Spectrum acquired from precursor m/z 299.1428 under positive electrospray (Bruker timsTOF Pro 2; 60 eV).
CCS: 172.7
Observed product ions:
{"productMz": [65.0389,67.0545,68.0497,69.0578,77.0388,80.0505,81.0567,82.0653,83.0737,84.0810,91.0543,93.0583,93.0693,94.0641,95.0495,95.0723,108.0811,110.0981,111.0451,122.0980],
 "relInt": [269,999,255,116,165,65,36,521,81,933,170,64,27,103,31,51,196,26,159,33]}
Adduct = [M+H]+
Formula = C14H22N2O3S
Smiles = c1c(C)oc(C)c1S(=O)(=O)N(C)C1CC2CCC(C1)N2
